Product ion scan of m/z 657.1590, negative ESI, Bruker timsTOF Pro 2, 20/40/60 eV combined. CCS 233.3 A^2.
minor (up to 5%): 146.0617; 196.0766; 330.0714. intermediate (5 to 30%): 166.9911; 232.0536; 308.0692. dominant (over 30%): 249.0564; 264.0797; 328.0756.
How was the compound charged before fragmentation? [2M-H]-
So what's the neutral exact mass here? 329.0830
Which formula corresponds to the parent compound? C15H17ClFNO4
Calc. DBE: 7
SMILES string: COc1ccc(Cl)cc1CC(=O)N1CCC(CF)(C(=O)O)C1
